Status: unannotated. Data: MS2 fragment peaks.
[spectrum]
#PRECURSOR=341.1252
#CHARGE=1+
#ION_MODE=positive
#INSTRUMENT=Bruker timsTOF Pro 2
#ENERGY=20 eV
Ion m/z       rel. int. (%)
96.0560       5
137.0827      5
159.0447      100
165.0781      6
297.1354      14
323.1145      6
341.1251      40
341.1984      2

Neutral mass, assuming [M+H]+: 341.1252 - 1.0073 = 340.1179 Da.
10 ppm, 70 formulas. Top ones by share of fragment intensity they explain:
C10H16N10O2S +0.2 ppm, 100%
C14H17FN4O5 -1.1 ppm, 100%
C17H16N4O4 +2.3 ppm, 100%
C15H21N2O5P -2.6 ppm, 100%
Tied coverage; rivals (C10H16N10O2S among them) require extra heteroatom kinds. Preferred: C17H16N4O4, +2.3 ppm, RDBE 12.
Diagnostic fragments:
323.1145 C17H15N4O3+, loss of water (H2O)
297.1354 C16H17N4O2+, loss of carbon dioxide (CO2)
165.0781 C7H9N4O+, loss of C10H8O3
159.0447 C10H7O2+, loss of C7H10N4O2
137.0827 C6H9N4+, loss of C11H8O4
Substructure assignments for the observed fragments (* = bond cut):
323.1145 *C(=O)C1Cn2c(C)nnc2CN1C(=O)c1coc2c(C)cccc12
297.1354 *C1Cn2c(C)nnc2CN1C(=O)c1coc2c(C)cccc12
159.0447 *C(=O)c1coc2c(C)cccc12
137.0827 *C1Cn2c(C)nnc2CN1*
What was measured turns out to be Cc1cccc2c(C(=O)N3Cc4nnc(C)n4CC3C(=O)O)coc12, i.e. C17H16N4O4.
